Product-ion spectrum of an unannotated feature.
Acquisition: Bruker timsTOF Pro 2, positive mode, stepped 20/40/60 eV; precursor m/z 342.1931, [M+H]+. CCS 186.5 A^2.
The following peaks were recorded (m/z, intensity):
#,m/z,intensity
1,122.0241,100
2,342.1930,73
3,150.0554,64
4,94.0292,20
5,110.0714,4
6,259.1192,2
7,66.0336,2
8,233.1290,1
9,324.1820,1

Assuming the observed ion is [M+H]+, M is 342.1931 - 1.0073 = 341.1858 Da.
formula_candidates=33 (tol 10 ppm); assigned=C18H23N5O2; error=+1.9 ppm; rdbe=10
The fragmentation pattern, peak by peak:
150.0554 C8H8NO2+, loss of C10H16N4
122.0241 C6H4NO2+, loss of C12H20N4
110.0714 C5H8N3+, loss of C13H16N2O2
94.0292 C5H4NO+, loss of C13H20N4O
Pieces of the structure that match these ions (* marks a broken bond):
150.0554 *C(=O)c1ccc(OCC)nc1
122.0241 *Oc1ccc(C(*)=O)cn1
110.0714 *Nc1ccc(C)nn1
94.0292 *Oc1ccc(*)cn1
So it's n1cc(C(=O)N2CCC(Nc3ccc(C)nn3)CC2)ccc1OCC, which fits C18H23N5O2.
